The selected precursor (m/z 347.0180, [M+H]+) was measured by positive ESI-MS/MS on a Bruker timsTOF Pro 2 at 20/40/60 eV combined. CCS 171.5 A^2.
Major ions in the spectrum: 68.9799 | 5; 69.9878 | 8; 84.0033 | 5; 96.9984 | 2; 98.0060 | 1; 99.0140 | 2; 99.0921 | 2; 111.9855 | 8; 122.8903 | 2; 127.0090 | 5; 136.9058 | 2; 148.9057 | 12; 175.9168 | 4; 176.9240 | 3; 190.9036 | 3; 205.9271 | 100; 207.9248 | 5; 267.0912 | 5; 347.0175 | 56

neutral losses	BrH (hydrogen bromide) to 267.0912
formula	C11H15BrN4O2S
smiles	CCCCc1nnc(NCc2snc(OC)c2Br)o1
name	N-[(4-bromo-3-methoxy-1,2-thiazol-5-yl)methyl]-5-butyl-1,3,4-oxadiazol-2-amine
